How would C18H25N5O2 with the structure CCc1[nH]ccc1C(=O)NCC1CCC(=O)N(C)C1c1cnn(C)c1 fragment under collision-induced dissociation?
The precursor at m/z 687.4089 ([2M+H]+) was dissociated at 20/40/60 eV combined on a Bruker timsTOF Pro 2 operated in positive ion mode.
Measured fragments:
'121.0764': 2 = C7H9N2+
'122.0608': 14 = C7H8NO+
'133.0764': 18 = C8H9N2+
'163.0877': 3 = C9H11N2O+
'175.0868': 6 = C10H11N2O+
'194.1293': 53 = C10H16N3O+
'206.1292': 87 = C11H16N3O+
'344.2084': 100 = C18H26N5O2+
